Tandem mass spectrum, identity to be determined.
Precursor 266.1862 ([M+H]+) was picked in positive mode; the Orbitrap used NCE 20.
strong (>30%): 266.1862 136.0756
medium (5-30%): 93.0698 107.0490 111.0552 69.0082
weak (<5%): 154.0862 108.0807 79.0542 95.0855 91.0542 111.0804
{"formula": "C14H23N3O2", "rdbe": "5", "groups": "aniline nitrogen; pyrrolidine", "smiles": "CCOC1CC2(CCN(c3nc(C(C)C)no3)C2)C1"}
